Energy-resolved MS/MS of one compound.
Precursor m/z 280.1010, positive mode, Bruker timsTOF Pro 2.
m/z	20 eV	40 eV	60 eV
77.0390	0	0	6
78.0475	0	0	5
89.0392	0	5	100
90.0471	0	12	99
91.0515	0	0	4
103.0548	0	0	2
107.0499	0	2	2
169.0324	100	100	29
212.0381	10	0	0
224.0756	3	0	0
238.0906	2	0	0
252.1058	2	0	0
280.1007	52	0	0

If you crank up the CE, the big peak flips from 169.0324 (C8H9O2S+) to 89.0392 (C7H5+).
ADDUCT: [M+H-H2O]+
FORMULA: C14H19NO4S
SMILES: CC(O)(C(=O)NCc1cccc(S(C)(=O)=O)c1)C1CC1
